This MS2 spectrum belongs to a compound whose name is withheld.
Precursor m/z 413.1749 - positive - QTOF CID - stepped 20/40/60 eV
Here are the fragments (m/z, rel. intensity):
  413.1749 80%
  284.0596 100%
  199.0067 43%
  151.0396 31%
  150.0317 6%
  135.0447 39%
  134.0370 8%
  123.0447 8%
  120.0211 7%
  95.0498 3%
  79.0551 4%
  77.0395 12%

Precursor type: [M+H]+. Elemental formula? C19H28N2O6S. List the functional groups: amide, methoxy, sulfonamide, benzene ring, morpholine. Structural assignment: CCC1CN(C(=O)c2cc(S(=O)(=O)N3CCOCC3)ccc2OC)CCCO1.
